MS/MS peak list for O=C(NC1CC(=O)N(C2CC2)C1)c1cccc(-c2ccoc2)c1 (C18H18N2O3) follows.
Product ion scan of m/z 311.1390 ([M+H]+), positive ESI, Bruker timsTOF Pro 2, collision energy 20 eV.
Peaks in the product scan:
[
96.0814		0.12
124.0761		1.00
171.0446		0.11
188.0709		0.04
212.0708		0.03
311.1401		0.08
]
CCS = 178.6
